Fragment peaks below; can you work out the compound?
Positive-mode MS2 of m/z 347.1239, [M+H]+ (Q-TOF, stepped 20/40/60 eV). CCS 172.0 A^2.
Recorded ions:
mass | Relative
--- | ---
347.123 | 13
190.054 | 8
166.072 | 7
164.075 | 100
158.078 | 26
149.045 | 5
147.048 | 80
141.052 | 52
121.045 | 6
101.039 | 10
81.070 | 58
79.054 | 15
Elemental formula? C15H20F2N2O3S. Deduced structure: O=C(NCCc1ccc(F)c(F)c1)NCC1CCS(=O)(=O)CC1.
